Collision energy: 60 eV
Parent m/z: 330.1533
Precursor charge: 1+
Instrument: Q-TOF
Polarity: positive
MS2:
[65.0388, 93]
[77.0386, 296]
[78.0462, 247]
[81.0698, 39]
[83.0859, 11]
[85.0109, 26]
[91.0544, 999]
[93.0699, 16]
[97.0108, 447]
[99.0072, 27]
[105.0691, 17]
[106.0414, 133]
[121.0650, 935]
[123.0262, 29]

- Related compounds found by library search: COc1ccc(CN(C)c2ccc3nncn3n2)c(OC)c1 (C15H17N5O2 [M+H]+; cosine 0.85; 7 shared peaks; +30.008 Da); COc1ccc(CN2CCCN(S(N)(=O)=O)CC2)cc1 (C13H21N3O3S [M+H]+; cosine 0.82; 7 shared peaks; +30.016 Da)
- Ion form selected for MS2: [M+H]+
- Candidate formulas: C16H24FNO3S (-0.2 ppm), C19H23NO2S (+3.3 ppm), C12H24FNO8 (-7.8 ppm); 41 CHNOPSFCl formulas within 10 ppm
- Formula: C19H23NO2S
- Putative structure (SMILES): c1ccc(C2(C(=O)NCc3cccc(OC)c3)CCCCC2)s1
